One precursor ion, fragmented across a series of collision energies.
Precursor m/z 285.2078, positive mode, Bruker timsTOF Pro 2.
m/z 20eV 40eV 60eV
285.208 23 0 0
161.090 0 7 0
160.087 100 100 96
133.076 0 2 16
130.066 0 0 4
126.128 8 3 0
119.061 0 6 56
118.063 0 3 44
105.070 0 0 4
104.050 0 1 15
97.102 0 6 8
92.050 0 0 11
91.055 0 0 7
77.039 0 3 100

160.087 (C9H10N3+) rules the low-energy spectrum, and 77.039 (C6H5+) rules the high-energy one.
Adduct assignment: [M+H]+. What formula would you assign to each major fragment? 160.087 C9H10N3+, 77.039 C6H5+. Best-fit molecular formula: C17H24N4. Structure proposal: Cn1c(CNC2CCCC2(C)C)nnc1-c1ccccc1.
